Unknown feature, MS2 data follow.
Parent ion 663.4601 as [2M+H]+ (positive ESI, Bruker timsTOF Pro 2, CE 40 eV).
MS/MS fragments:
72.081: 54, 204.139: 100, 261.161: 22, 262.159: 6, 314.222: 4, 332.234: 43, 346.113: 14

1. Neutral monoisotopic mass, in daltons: 331.2260
2. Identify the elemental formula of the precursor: C38H59N6O4+
3. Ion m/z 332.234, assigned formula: C19H30N3O2+
4. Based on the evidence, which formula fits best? C19H29N3O2
5. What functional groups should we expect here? amide; aniline nitrogen; benzene ring; pyrrolidine
6. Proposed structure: CC(C)C(C)Nc1cccc(C(=O)NCC(=O)N2CCCC2)c1C
